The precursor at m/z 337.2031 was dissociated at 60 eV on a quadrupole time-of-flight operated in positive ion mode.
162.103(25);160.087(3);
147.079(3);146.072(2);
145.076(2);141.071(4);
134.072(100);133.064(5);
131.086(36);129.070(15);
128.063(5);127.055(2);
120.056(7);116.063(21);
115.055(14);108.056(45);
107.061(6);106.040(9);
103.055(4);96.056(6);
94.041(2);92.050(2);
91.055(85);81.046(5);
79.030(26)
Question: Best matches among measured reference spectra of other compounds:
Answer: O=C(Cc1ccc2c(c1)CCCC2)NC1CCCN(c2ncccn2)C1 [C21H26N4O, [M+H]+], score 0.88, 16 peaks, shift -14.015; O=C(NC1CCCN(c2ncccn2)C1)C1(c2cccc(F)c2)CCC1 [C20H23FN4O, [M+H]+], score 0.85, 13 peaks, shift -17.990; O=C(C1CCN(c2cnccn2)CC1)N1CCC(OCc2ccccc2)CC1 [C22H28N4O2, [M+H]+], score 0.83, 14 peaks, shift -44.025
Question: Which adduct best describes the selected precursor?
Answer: [M+H]+
Question: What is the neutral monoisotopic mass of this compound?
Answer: 336.1950
Question: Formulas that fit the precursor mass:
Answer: C20H24N4O (+2.4 ppm), C16H30ClFN2O2 (-6.4 ppm), C18H34Cl2O (-8.5 ppm); 25 CHNOPSFCl formulas within 10 ppm
Question: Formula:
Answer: C20H24N4O
Question: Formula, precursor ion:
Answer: C20H25N4O+
Question: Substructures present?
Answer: amide, benzene ring, piperidine, pyrimidine
Question: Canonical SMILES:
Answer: CC1(c2ccccc2C(=O)NC2CCCN(c3ncccn3)C2)CC1
